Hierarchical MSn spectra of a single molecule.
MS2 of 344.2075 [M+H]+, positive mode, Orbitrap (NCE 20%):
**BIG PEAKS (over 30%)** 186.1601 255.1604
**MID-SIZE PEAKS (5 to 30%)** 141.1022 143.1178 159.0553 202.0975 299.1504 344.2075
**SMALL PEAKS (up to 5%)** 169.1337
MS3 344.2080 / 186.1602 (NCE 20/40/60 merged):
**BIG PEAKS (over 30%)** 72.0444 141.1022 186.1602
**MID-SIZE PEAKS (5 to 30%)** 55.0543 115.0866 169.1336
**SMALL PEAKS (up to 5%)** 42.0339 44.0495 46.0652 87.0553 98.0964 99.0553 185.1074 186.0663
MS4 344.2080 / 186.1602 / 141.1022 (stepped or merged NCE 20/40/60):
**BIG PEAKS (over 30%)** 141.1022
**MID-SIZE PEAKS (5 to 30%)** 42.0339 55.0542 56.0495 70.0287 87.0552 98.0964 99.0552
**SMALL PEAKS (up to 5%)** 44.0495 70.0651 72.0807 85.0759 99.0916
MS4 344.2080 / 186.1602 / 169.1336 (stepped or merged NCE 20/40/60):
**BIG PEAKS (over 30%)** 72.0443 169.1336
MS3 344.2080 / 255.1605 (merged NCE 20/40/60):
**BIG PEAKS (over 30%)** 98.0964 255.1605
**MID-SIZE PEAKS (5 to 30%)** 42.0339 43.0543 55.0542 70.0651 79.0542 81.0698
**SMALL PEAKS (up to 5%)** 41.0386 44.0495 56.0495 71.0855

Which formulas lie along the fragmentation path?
C18H26N5O2+, minus C9H6N2O gives C9H20N3O+, minus C2H7N gives C7H13N2O+
C18H26N5O2+, minus C9H6N2O gives C9H20N3O+, minus H3N gives C9H17N2O+
C18H26N5O2+, minus C3H7NO2 gives C15H19N4+
Give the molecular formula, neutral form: C18H25N5O2
Putative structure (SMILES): c12ccccc1c(CC(=O)N1CCN(C(=O)N(C)C)CC1(C)C)[nH]n2
